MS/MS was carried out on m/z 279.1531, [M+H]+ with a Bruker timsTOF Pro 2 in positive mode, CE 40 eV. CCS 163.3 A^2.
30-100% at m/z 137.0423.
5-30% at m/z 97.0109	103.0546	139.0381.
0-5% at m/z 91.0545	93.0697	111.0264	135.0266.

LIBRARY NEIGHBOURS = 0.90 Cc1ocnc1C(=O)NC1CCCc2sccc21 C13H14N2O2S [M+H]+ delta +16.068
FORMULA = C15H22N2OS
FRAGMENTS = 137.0423 C8H9S+, 135.0266 C8H7S+, 97.0109 C5H5S+
SMILES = CCC1(NC(=O)NC2CCCc3sccc32)CCC1
